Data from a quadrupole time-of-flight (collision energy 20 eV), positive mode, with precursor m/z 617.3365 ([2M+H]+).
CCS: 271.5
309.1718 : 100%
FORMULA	C18H20N4O
